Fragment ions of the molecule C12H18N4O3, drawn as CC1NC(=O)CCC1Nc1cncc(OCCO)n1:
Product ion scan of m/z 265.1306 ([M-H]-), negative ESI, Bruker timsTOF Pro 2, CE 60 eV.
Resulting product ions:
82.018 = 10
83.026 = 31
106.041 = 8 [C5H4N3-]
109.028 = 35
110.037 = 100 [C4H4N3O-]
134.036 = 17 [C6H4N3O-]
136.051 = 12 [C6H6N3O-]
147.043 = 25
